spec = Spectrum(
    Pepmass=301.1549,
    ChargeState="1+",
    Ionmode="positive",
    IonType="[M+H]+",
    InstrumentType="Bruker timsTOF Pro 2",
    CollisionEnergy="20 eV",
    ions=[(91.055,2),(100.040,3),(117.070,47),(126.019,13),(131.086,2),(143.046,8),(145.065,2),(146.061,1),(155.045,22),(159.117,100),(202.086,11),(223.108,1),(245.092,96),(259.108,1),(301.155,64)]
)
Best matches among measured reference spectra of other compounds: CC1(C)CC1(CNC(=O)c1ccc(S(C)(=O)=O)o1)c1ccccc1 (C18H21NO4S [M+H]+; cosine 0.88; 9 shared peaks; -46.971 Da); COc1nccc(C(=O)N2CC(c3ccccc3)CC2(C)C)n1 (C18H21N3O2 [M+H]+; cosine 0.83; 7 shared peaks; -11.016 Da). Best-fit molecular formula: C17H20N2O3. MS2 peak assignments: 245.092 C13H13N2O3+; 159.117 C12H15+; 155.045 C6H7N2O3+; 126.019 C5H4NO3+; 117.070 C9H9+. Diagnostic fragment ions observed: 91.055 = benzyl/tropylium. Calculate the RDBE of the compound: 9. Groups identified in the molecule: amide; methoxy; benzene ring; pyrrolidine. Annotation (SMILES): C1(C)(C)CC(c2ccccc2)CN1C(=O)c1cc(OC)no1.
